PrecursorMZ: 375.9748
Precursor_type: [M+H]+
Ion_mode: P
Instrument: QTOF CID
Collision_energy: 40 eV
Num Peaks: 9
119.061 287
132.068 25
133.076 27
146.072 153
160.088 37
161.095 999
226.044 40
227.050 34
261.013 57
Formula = C13H11Cl2N3O2S2
Fragments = 161.095 C9H11N3+; 146.072 C8H8N3+; 119.061 C7H7N2+
Smiles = Clc1sc(Cl)cc1S(=O)(=O)Nc1cc(N(C)C)ccc1C#N
Name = 2,5-dichloro-N-[2-cyano-5-(dimethylamino)phenyl]thiophene-3-sulfonamide
